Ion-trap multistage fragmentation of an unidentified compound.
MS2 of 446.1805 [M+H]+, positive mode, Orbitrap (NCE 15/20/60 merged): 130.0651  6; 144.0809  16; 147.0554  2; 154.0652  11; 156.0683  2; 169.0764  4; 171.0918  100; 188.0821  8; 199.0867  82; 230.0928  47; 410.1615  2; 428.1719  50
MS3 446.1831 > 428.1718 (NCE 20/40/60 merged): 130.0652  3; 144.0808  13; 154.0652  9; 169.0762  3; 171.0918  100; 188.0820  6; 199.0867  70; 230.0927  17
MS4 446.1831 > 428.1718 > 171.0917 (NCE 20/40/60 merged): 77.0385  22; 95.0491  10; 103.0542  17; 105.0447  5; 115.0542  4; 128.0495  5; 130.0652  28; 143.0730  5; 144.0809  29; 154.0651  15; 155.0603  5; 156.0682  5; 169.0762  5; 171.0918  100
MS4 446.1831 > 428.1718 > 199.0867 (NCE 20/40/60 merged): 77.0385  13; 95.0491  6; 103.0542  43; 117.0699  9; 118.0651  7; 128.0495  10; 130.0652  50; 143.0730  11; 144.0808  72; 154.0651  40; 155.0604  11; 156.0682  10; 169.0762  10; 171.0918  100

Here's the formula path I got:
C24H24N5O4+ -(H2O)-> C24H22N5O3+ -(C13H11N3O3)-> C11H11N2+
C24H24N5O4+ -(H2O)-> C24H22N5O3+ -(C12H11N3O2)-> C12H11N2O+
1. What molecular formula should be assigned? C24H23N5O4
2. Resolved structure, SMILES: CC1NC2N(C1=O)c1ccccc1C2(O)CC1C(=O)NC(C)c2nc3ccccc3c(=O)n21
3. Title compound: Fumiquinazoline a
